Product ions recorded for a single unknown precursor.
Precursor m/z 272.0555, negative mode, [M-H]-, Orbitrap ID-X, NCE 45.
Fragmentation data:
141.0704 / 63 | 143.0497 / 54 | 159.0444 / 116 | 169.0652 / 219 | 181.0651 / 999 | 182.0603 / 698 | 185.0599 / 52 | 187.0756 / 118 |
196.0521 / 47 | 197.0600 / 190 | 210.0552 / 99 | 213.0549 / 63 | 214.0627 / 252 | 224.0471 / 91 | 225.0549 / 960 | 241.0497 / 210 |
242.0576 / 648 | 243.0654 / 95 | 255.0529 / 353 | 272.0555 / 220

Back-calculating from [M-H]-, 272.0555 + 1.0073 yields a neutral mass of 273.0628 Da.
Only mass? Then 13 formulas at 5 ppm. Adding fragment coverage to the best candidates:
C7H14ClF2N5S +0.5 ppm, 38%
C15H12FNOS +1.5 ppm, 38%
C12H13F2NO2S -2.7 ppm, 60%
C14H11NO5 -3.5 ppm, 96%
C6H13ClFN5O4 -4.5 ppm, 96%
Rather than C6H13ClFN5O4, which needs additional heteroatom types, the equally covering C14H11NO5 is selected (-3.5 ppm, RDBE 10).
Interpretation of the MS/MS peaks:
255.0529 C14H9NO4-, loss of HO
242.0576 C14H10O4-, loss of nitric oxide (NO)
225.0549 C14H9O3-, loss of HNO2
214.0627 C13H10O3-, loss of CNO2
181.0651 C13H9O-, loss of CHNO4
This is Tolcapone (C14H11NO5): Oc1cc(C(=O)c2ccc(C)cc2)cc([N+](=O)[O-])c1O
What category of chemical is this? Benzenoids > Benzene and substituted derivatives > Benzophenones
